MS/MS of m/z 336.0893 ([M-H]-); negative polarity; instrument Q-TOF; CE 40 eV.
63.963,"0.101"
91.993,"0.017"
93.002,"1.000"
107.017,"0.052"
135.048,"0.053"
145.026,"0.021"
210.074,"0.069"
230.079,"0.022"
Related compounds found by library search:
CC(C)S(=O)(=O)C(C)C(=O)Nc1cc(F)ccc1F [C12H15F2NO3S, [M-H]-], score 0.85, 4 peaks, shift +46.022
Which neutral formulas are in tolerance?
C14H18F3NO3S (+1.9 ppm), C11H19N3O7S (+6.5 ppm), C10H21ClFNO8 (+7.7 ppm), C11H20Cl2F3N3O (+9.0 ppm); 78 CHNOPSFCl formulas within 10 ppm
What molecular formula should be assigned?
C14H18F3NO3S
Inferred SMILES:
CC(C)S(=O)(=O)C(C)C(=O)NCc1ccc(C(F)(F)F)cc1
